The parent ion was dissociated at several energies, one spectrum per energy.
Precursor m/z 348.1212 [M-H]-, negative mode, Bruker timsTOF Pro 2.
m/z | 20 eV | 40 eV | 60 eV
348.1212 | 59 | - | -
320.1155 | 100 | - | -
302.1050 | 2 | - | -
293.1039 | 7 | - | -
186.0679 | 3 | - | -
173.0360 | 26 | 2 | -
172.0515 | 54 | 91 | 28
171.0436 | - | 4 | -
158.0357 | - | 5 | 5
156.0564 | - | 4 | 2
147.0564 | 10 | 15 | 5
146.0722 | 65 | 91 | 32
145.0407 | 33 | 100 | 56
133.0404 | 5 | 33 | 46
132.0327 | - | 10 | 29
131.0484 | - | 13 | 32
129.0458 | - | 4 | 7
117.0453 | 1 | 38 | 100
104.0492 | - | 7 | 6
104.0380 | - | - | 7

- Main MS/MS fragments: 173.0360 C9H5N2O2-; 172.0515 C9H6N3O-; 147.0564 C8H7N2O-; 146.0722 C8H8N3-; 145.0407 C8H5N2O-; 133.0404 C7H5N2O-; 131.0484 C9H7O-; 117.0453 C7H5N2-
- Provide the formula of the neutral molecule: C17H15N7O2
- Top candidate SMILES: Cc1ccc(NC(=O)Cn2c(=O)[nH]c3ccccc32)cc1-n1cnnn1
